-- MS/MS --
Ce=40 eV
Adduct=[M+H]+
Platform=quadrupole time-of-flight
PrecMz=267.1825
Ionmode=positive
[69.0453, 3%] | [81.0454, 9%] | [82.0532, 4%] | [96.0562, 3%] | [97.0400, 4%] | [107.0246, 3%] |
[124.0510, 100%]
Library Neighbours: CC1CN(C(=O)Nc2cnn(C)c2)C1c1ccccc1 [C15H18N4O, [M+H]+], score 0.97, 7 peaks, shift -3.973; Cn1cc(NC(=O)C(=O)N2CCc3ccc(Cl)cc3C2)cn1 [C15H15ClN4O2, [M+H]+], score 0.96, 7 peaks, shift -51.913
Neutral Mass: 266.1743
Candidate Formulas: C11H27N2O3P (-2.7 ppm), C12H27ClN2O2 (-3.3 ppm), C13H22N4O2 (+3.6 ppm); 7 CHNOPSFCl formulas within 10 ppm
Formula: C13H22N4O2
Groups: urea, morpholine, pyrazole
Smiles: CC(C)CC1COCCN1C(=O)Nc1cnn(C)c1
